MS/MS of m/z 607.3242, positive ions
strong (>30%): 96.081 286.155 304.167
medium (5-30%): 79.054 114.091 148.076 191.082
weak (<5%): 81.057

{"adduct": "[2M+H]+", "formula": "C16H21N3O3", "fragments": "304.167 C16H22N3O3+, 286.155 C16H20N3O2+, 148.076 C9H10NO+, 114.091 C6H12NO+, 96.081 C6H10N+", "rdbe": "8", "smiles": "CNC(=O)c1ccc(CNC(=O)N2CC(O)(C3CC3)C2)cc1", "name": "3-cyclopropyl-3-hydroxy-N-{[4-(methylcarbamoyl)phenyl]methyl}azetidine-1-carboxamide", "instrument": "Bruker timsTOF Pro 2", "collision_energy": "40 eV", "ccs": "242.6"}
